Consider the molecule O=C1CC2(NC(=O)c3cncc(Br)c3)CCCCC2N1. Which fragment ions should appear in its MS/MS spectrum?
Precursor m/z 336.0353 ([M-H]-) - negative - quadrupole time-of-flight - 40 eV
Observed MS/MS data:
78.9189 (999, Br-), 137.0721 (25, C7H9N2O-), 155.9453 (146, C5H3BrN-), 179.0826 (59, C9H11N2O2-), 180.9411 (90, C6H2BrN2-), 198.9512 (362, C6H4BrN2O-), 336.0356 (135, C14H15BrN3O2-)
